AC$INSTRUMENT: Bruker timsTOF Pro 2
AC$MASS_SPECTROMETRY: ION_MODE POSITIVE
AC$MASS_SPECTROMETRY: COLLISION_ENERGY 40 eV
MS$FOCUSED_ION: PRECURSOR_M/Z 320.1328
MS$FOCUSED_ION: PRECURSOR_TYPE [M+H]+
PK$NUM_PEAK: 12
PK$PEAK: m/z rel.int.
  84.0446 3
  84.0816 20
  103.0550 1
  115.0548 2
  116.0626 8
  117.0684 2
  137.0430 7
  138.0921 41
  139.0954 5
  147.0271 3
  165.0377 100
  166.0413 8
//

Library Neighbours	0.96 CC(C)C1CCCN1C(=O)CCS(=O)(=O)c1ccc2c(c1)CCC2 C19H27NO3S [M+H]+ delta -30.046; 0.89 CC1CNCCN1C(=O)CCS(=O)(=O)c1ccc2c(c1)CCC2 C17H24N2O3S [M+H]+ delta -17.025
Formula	C17H21NO3S
Rdbe	8
Smiles	O=C(CCS(=O)(=O)c1ccc2c(c1)CCC2)N1CC2CC2C1
Name	1-{3-azabicyclo[3.1.0]hexan-3-yl}-3-(2,3-dihydro-1H-indene-5-sulfonyl)propan-1-one
